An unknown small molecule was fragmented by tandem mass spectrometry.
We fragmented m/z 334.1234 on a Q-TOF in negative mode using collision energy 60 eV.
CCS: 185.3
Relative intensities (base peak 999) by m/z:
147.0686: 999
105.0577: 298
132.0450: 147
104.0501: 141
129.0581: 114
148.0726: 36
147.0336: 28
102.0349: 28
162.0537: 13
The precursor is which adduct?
[M-H]-
Formula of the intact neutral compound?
C16H21N3O3S
Give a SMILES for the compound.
CC(=O)Nc1cc(S(=O)(=O)N(C)C(C)(C#N)C2CC2)ccc1C
